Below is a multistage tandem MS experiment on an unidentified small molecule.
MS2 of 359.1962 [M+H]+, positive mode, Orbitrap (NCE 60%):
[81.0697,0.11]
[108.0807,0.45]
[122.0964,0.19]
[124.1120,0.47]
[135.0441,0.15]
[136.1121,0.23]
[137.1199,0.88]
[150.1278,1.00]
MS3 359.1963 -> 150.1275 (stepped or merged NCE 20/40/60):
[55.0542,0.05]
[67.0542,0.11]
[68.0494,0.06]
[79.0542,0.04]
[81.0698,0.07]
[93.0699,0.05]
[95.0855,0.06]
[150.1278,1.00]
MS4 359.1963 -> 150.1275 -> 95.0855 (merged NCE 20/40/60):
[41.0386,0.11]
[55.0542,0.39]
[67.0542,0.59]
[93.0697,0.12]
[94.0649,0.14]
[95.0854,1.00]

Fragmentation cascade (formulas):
C20H27N2O4+ -(C10H11NO4)-> C10H16N+ -(C3H5N)-> C7H11+
{"formula": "C20H26N2O4", "smiles": "CC(Oc1ccc2c(c1)OCO2)C(=O)N1CC(N2CC3CCCC3C2)C1"}
